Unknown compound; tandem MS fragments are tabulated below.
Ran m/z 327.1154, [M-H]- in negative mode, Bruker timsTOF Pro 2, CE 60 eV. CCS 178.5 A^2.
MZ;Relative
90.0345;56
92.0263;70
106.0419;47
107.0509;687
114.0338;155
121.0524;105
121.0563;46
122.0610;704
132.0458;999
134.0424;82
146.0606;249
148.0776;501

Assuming [M-H]-, what neutral mass results? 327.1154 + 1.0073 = 328.1227 Da.
Candidate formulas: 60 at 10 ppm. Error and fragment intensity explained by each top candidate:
C18H17FN2O3 +1.1 ppm, 100%
C15H18F2N2O4 -2.4 ppm, 100%
C18H20N2O2S -5.7 ppm, 100%
Equally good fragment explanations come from C18H17FN2O3 and C15H18F2N2O4. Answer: C18H17FN2O3, with +1.1 ppm error and RDBE 11.
Fragment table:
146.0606 C9H8NO-, loss of C9H8FNO2
134.0424 C8H5FN-, loss of C10H11NO3
132.0458 C8H6NO-, loss of C10H10FNO2
122.0610 C7H8NO-, loss of C11H8FNO2
121.0524 C7H7NO-, loss of C11H9FNO2
114.0338 C8H4N-, loss of C10H12FNO3
106.0419 C7H6O-, loss of C11H10FN2O2
92.0263 C6H4O-, loss of C12H12FN2O2
90.0345 C6H4N-, loss of C12H12FNO3
What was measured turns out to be Cc1ccc2c(c1)OCCN2C(=O)CNC(=O)c1cccc(F)c1, i.e. C18H17FN2O3.
